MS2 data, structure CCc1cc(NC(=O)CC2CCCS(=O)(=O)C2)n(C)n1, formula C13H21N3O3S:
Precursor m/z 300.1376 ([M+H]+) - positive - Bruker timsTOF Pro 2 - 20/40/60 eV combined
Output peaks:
DOMINANT (> 30 %): [126.103 [C6H12N3+] 300.139 [C13H22N3O3S+]]
INTERMEDIATE (5–30 %): [81.070 [C6H9+] 98.072 [C4H8N3+] 111.080 [C7H11O+] 147.048 [C6H11O2S+]]
MINOR (≤ 5 %): [96.056 [C4H6N3+] 175.043 [C7H11O3S+]]
